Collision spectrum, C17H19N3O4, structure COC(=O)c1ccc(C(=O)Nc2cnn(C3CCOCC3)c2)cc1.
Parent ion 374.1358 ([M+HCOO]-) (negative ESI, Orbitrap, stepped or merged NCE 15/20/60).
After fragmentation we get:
44.9977	4	CHO2-
108.0199	20	C4H2N3O-
121.0291	19	C7H5O2-
243.0650	8
244.0728	3	C12H10N3O3-
328.1302	100	C17H18N3O4-
